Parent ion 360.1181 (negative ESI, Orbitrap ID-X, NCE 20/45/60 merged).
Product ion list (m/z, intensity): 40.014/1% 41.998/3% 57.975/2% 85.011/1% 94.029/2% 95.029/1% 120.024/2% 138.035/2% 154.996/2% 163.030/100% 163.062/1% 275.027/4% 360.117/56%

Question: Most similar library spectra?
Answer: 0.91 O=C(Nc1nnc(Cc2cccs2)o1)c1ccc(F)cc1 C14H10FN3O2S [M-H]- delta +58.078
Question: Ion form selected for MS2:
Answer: [M-H]-
Question: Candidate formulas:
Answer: C15H24ClF4NS (-0.1 ppm), C10H24N3O9P (+1.0 ppm), C18H20FN3O2S (-1.8 ppm), C20H21ClFNO2 (+2.5 ppm); 46 CHNOPSFCl formulas within 5 ppm
Question: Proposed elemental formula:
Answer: C18H20FN3O2S
Question: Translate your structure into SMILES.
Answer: O=C(CCc1csc(NC(=O)c2ccc(F)cc2)n1)NC1CCCC1
